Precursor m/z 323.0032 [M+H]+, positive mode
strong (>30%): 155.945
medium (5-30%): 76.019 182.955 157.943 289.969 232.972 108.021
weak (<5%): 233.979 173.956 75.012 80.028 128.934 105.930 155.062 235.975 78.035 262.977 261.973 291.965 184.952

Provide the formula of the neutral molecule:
C13H11BrN2O3
Which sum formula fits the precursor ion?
C13H12BrN2O3+
Interpreted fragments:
182.955 C6H4BrN2+, 155.945 C5H3BrN+, 76.019 C5H2N+
What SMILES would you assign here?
COc1cccc(NC(=O)c2ccc(Br)cn2)c1O
Which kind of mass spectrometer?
Bruker timsTOF Pro 2
CE:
60 eV
CCS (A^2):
161.2
